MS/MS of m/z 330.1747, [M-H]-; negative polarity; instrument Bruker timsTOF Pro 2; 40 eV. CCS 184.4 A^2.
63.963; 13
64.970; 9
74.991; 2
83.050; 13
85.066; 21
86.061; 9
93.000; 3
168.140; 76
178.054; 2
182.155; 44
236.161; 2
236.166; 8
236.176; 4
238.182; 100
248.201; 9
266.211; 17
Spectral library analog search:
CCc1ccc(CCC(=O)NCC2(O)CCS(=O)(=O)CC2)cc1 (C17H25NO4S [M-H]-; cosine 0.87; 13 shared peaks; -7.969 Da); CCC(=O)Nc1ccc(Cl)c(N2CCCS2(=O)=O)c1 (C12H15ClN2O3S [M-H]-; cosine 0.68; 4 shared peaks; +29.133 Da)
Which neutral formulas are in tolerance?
C16H29NO4S (+0.7 ppm), C16H27ClFN3O (-2.1 ppm), C14H26FN5OS (-6.7 ppm), C16H30ClN3S (-8.8 ppm); 22 CHNOPSFCl formulas within 10 ppm
Suggest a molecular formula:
C16H29NO4S
Fragment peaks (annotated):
238.182 C14H24NO2-, 182.155 C11H20NO-, 168.140 C10H18NO-
Propose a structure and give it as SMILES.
O=C(CCCC1CCCCC1)NCC1(O)CCS(=O)(=O)CC1
